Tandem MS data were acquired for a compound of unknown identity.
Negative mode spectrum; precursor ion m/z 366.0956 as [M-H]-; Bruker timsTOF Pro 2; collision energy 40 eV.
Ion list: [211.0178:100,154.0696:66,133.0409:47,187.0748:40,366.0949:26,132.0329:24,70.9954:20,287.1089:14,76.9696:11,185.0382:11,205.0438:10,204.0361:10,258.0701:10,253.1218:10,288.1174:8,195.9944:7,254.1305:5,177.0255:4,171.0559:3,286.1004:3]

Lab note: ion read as [M-H]-, so M = 366.0956 + 1.0073 = 367.1029 Da.
114 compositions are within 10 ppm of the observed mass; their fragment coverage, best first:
C16H21N3O3S2 +1.2 ppm, 100%
C11H16F3N7O2S -2.6 ppm, 100%
C14H21ClF2N3O2P +0.2 ppm, 95%
Fragment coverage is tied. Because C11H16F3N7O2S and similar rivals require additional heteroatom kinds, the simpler C16H21N3O3S2 is chosen (+1.2 ppm; RDBE 8).
Taking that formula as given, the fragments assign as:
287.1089 C15H17N3OS-, loss of CH3O2S
211.0178 C8H7N2O3S-, loss of C8H13NS
154.0696 C8H12NS-, loss of C8H8N2O3S
133.0409 C7H5N2O-, loss of C9H15NO2S2
132.0329 C7H4N2O-, loss of C9H16NO2S2
Interpreted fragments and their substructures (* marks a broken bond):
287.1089 *Nc1cccc(NC(=O)c2sc(CCCC)nc2C)c1
211.0178 *C(=O)Nc1cccc(NS(C)(=O)=O)c1
154.0696 *c1sc(CCCC)nc1C
133.0409 *Nc1cccc(NC(*)=O)c1
Output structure CCCCc1nc(C)c(C(=O)Nc2cccc(NS(C)(=O)=O)c2)s1, formula C16H21N3O3S2.
